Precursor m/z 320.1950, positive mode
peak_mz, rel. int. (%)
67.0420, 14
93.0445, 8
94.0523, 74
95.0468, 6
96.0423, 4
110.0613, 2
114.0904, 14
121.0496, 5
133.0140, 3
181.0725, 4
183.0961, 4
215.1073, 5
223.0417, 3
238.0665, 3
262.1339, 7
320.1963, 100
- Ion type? [M+Na]+
- Molecular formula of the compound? C15H27N3O3
- Label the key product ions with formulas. 133.0140 C5H4NNaO2+, 121.0496 C5H8NNaO+, 114.0904 C6H12NO+, 96.0423 C3H7NNaO+, 95.0468 C4H8NaO+, 94.0523 C5H6N2+, 93.0445 C5H5N2+, 67.0420 C4H5N+
- Identify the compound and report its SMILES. COCCN1CCCN(C(=O)N(C)C2CCCC2)CC1=O
- Instrument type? Bruker timsTOF Pro 2
- Collision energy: 40 eV
- CCS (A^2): 172.2
